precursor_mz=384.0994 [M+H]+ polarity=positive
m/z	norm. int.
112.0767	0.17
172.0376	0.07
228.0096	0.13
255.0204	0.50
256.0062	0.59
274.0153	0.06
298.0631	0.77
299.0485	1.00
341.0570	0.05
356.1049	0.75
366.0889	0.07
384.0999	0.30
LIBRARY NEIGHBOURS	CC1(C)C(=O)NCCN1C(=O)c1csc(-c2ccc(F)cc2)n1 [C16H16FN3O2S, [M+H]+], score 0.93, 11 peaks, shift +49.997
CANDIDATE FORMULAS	C17H16F3N3O2S (+1.5 ppm), C11H24ClFNO8P (+2.4 ppm), C12H11F2N9O4 (+5.0 ppm), C12H17N9O2S2 (-6.6 ppm), C14H20F3N3O2S2 (-7.3 ppm); 153 CHNOPSFCl formulas within 10 ppm
FORMULA	C17H16F3N3O2S
GROUPS	amide, lactam, benzene ring, piperazine, thiazole, trifluoromethyl
SMILES	CC1(C)C(=O)NCCN1C(=O)c1csc(-c2cccc(C(F)(F)F)c2)n1
INSTRUMENT	Bruker timsTOF Pro 2
COLLISION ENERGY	20/40/60 eV combined
CCS	190.2
